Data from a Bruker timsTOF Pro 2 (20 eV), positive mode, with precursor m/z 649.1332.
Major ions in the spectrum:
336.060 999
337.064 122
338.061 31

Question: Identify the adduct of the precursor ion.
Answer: [2M+Na]+
Question: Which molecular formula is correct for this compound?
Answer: C14H16ClNO5
Question: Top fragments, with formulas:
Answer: 336.060 C14H16ClNNaO5+
